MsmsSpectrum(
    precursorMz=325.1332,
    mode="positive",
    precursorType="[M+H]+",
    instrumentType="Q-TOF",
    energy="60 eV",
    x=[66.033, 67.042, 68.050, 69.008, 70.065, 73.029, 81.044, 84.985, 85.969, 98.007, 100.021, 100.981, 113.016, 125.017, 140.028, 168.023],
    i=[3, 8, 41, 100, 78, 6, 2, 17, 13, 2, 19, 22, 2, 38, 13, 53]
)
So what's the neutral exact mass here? 324.1256. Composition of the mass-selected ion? C14H21N4O3S+. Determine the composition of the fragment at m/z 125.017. C5H5N2S+. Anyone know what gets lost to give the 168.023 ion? C8H15NO2. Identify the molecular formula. C14H20N4O3S. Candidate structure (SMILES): n1nc(C2CC2)sc1NC(=O)N(CCC(=O)OCC)C1CC1.
